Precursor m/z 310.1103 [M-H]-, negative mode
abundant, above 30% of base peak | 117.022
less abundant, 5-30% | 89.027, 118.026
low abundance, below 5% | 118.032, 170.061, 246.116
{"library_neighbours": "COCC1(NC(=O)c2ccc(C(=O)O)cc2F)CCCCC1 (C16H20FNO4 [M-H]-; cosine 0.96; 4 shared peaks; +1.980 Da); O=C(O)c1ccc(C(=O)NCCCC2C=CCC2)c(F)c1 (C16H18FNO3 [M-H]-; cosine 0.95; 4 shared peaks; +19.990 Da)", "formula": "C15H18FNO5", "fragments": "117.022 C7H3NO-; 89.027 C6H3N-", "smiles": "COCC1(NC(=O)c2ccc(C(=O)O)cc2F)CCOCC1", "name": "3-fluoro-4-{[4-(methoxymethyl)oxan-4-yl]carbamoyl}benzoic acid", "instrument": "Bruker timsTOF Pro 2", "collision_energy": "40 eV", "ccs": "179.9"}
